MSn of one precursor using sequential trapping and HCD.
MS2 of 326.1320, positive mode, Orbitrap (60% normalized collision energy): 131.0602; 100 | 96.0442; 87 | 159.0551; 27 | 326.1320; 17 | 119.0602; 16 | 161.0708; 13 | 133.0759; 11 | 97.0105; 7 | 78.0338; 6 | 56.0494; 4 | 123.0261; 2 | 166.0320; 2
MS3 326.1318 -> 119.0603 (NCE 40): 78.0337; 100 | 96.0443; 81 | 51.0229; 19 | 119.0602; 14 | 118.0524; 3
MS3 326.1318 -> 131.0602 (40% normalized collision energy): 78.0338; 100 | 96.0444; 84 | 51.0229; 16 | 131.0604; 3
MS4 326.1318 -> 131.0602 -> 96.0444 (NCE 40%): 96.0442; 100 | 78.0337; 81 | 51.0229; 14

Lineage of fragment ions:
C18H20N3OS+ -(C11H13NOS)-> C7H7N2+
C18H20N3OS+ -(C10H13NOS)-> C8H7N2+
Q: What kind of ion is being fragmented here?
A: [M+H]+
Q: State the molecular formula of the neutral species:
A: C18H19N3OS
Q: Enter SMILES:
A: Cc1nc2ccccn2c1C(=O)N1CCC(c2cccs2)CC1
